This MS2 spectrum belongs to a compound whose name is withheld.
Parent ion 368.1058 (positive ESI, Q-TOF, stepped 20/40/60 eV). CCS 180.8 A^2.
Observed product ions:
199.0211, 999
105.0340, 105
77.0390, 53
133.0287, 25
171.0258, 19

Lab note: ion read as [M+H]+, so M = 368.1058 - 1.0073 = 367.0985 Da.
120 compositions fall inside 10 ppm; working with C16H15F2N3O5 (+1.5 ppm; RDBE 10).
Assigned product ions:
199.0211 C9H5F2O3+, loss of C7H11N3O2
105.0340 C7H5O+, loss of C9H11F2N3O4; benzoyl
77.0390 C6H5+, loss of C10H11F2N3O5; phenyl
All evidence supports C16H15F2N3O5 with the connectivity Cc1noc(C2COCCN2C(=O)c2ccc3c(c2C)OC(F)(F)O3)n1.
Exact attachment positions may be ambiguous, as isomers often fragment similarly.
